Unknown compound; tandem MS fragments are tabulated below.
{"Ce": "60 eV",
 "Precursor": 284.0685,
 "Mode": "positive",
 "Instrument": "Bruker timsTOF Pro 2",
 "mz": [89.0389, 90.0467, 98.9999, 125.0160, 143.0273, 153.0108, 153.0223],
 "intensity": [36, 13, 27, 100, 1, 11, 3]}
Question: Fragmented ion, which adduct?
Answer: [M+H]+
Question: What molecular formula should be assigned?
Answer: C13H14ClNO4
Question: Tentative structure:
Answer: Cc1ccc(C(=O)N2CCOCC2C(=O)O)cc1Cl
